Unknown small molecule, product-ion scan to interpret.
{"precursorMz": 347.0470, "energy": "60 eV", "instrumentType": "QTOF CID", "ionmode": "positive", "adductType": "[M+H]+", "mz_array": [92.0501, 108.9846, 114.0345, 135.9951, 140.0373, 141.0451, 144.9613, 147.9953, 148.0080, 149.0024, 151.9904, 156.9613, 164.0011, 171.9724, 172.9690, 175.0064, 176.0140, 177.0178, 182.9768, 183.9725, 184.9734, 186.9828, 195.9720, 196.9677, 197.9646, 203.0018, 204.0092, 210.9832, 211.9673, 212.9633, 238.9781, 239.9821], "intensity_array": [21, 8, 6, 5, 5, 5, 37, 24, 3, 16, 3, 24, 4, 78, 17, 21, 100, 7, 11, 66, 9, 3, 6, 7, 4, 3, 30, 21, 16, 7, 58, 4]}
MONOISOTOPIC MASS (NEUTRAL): 346.0388
What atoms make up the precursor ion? C16H13Cl2N4O+
Annotate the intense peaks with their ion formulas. 238.9781 C10H5Cl2N2O+, 210.9832 C9H5Cl2N2+, 195.9720 C9H4Cl2N+, 175.0064 C9H4ClN2+, 144.9613 C6H3Cl2+, 140.0373 C9H4N2+, 108.9846 C6H2Cl+, 92.0501 C6H6N+
Determine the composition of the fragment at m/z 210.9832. C9H5Cl2N2+
Proposed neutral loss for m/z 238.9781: C6H8N2
What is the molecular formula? C16H12Cl2N4O
What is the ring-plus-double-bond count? 12
Detected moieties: amide; benzene ring; pyridine; pyrazole; aryl chloride
What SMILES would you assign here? Cc1cccnc1NC(=O)c1cnn(-c2ccc(Cl)cc2Cl)c1
